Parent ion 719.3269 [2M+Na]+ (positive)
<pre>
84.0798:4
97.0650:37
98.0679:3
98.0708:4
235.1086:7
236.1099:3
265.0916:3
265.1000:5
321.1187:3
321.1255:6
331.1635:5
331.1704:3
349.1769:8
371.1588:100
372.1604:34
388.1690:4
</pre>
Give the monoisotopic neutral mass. 348.1685. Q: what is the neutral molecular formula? C18H24N2O5. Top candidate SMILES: COC(=O)c1ccc(C(=O)N2CC(C)(C)OC3(CCCOC3)C2)nc1. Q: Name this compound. methyl 6-{2,2-dimethyl-1,8-dioxa-4-azaspiro[5.5]undecane-4-carbonyl}pyridine-3-carboxylate. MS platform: Bruker timsTOF Pro 2. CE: 60 eV. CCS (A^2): 270.3.
